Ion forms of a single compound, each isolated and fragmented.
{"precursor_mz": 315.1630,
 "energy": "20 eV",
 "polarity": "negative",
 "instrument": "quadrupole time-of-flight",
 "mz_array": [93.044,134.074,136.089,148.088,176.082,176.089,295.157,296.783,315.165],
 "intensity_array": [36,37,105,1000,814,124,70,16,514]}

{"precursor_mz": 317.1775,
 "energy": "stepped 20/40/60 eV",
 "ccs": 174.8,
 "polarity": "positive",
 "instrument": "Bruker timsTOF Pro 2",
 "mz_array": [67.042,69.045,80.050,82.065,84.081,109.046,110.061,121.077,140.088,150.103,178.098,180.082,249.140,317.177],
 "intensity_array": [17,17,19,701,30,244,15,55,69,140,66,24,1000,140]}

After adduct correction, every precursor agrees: 316.1703 from 315.1630 as [M-H]-, 316.1702 from 317.1775 as [M+H]+.
Q: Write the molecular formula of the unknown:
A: C17H21FN4O
Q: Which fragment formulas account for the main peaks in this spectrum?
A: from the [M+H]+ precursor, 249.140 C14H18FN2O+; 178.098 C9H12N3O+; 140.088 C8H11FN+; 109.046 C7H6F+; 82.065 C5H8N+
Q: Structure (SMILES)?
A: c1c[nH]c(C2CCCN2CC(=O)N(C)Cc2ccccc2F)n1
Q: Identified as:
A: N-[(2-fluorophenyl)methyl]-2-[2-(1H-imidazol-2-yl)pyrrolidin-1-yl]-N-methylacetamide
